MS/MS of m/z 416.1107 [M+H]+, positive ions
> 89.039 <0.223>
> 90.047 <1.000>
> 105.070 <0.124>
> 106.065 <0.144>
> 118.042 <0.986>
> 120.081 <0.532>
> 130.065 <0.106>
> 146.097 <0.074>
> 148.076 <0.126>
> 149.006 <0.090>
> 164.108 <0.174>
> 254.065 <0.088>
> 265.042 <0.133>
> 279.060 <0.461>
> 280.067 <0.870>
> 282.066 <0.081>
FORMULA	C20H21N3O3S2
PRECURSOR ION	C20H22N3O3S2+
FRAGMENTS	120.081 C8H10N+, 90.047 C7H6+, 89.039 C7H5+
GROUPS	amide, alcohol, thioether, benzene ring, thiophene, pyrimidine
SMILES	C(Sc1nc2sc3c(c2c(=O)[nH]1)CCC3)c1ccc(C(=O)NCCCO)cc1
INSTRUMENT	Bruker timsTOF Pro 2
COLLISION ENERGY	60 eV
CCS	194.0
